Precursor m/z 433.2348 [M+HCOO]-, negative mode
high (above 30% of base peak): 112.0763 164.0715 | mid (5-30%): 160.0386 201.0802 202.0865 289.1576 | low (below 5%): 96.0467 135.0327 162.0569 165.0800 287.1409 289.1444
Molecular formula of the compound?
C22H32N2O4
Which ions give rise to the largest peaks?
289.1576 C16H21N2O3-; 164.0715 C9H10NO2-; 112.0763 C6H10NO-
Enter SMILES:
CCOc1ccc(C(=O)N2CCC(NC(=O)CC3(O)CCCCC3)CC2)cc1
Which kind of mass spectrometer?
Bruker timsTOF Pro 2
Which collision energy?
60 eV
CCS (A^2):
217.2
